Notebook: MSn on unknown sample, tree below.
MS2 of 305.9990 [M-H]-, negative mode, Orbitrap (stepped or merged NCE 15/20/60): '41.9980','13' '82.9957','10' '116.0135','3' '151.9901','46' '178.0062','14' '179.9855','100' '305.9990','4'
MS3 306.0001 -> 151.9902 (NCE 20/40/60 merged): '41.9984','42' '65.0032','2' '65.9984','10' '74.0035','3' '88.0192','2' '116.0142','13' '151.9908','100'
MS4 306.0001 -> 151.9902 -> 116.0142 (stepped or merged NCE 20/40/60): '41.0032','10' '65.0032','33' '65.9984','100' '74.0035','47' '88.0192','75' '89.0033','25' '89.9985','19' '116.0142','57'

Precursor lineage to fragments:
C14H9ClNO3S- -(C7H6O2S)-> C7H3ClNO- -(ClH)-> C7H2NO-
Q: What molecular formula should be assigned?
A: C14H10ClNO3S
Q: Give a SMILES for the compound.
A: O=C(CC1(O)C(=O)Nc2ccc(Cl)cc21)c1cccs1
